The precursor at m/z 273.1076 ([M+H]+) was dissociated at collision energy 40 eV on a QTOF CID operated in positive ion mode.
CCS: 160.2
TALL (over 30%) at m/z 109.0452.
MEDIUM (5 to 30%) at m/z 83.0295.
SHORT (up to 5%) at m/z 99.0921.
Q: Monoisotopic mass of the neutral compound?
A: 272.0995
Q: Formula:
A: C12H17FN2O2S
Q: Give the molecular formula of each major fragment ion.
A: 109.0452 C7H6F+
Q: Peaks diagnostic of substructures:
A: 109.0452 = fluorobenzyl
Q: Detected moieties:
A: secondary amine; sulfonamide; benzene ring; piperazine; aryl fluoride
Q: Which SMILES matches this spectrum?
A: CC1CN(S(=O)(=O)Cc2ccc(F)cc2)CCN1
Q: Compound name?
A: 1-[(4-fluorophenyl)methanesulfonyl]-3-methylpiperazine
